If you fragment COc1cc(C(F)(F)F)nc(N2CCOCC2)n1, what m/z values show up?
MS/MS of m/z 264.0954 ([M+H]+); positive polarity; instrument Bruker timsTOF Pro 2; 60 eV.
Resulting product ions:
MAJOR (above 30% of base peak): 82.030,83.061 [C4H7N2+],90.016,134.022,156.038,177.028 [C6H4F3N2O+],204.039 [C7H5F3N3O+] | MODERATE (5-30%): 84.025,90.999,96.006,114.015,116.031,120.990,127.030,138.047,141.026 [C6H3F2N2+],142.022 [C5H2F2N3+],161.034 [C8H5N2O2+],168.037 [C7H4F2N3+],184.032
